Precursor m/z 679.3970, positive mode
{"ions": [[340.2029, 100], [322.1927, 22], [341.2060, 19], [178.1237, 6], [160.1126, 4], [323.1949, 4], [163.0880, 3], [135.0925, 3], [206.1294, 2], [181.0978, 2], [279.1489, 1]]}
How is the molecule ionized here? [2M+H]+
How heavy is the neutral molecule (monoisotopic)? 339.1947
State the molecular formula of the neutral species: C20H25N3O2
Determine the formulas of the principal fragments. 340.2029 C20H26N3O2+, 322.1927 C20H24N3O+, 178.1237 C11H16NO+, 163.0880 C9H11N2O+, 160.1126 C11H14N+
What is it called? 1-(2-methyl-2-phenylmorpholin-4-yl)-2-(4,5,6,7-tetrahydro-1H-indazol-3-yl)ethan-1-one
Predicted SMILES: CC1(c2ccccc2)CN(C(=O)Cc2n[nH]c3c2CCCC3)CCO1
Instrument: Bruker timsTOF Pro 2
Which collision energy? 20/40/60 eV combined
CCS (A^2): 255.3
